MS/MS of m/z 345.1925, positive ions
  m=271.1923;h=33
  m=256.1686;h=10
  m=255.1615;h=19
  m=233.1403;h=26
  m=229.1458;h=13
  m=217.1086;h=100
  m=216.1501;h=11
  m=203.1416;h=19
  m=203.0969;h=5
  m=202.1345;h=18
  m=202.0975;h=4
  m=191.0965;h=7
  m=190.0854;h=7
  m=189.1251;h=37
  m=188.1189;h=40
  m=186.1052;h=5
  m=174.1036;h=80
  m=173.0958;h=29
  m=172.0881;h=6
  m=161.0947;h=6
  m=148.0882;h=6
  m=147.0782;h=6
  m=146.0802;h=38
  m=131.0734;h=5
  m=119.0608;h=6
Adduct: [M+H]+
Formula: C18H24N4O3
Fragments: 271.1923 C16H23N4+, 233.1403 C12H17N4O+, 217.1086 C11H13N4O+, 188.1189 C11H14N3+, 174.1036 C10H12N3+
Groups: carboxylic acid; amide; pyridine; pyrazole
Smiles: C1CCC(NC(=O)c2cc(C(C)C)nc3c2c(C)nn3C)(C(=O)O)C1
Instrument: Bruker timsTOF Pro 2
Collision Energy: 60 eV
Ccs: 188.3
